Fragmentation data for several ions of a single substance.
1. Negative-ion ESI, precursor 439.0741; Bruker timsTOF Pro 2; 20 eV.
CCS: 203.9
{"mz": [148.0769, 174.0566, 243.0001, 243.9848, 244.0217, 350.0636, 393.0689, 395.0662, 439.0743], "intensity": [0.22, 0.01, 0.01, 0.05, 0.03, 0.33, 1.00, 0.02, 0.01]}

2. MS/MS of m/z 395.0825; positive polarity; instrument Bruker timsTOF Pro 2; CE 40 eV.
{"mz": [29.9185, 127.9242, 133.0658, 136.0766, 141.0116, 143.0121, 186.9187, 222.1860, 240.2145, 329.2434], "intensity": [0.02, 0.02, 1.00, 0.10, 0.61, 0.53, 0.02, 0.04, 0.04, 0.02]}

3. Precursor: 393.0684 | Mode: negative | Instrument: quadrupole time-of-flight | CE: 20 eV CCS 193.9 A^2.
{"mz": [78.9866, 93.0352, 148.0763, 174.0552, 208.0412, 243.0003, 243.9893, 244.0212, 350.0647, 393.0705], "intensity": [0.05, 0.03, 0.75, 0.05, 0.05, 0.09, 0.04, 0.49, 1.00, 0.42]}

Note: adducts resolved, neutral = 394.0759 from 439.0741 as [M+HCOO]-; 394.0752 from 395.0825 as [M+H]+; 394.0757 from 393.0684 as [M-H]-.
1. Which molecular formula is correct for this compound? C18H19ClN2O4S
2. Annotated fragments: from the [M-H]- precursor, 243.0003 C9H8ClN2O2S-, 174.0552 C10H8NO2-, 148.0763 C9H10NO-, 93.0352 C6H5O-, 78.9866 CH3O2S-
3. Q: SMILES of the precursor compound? O=C(NCc1ccc(S(C)(=O)=O)c(Cl)c1)NC1c2ccccc2OC1C
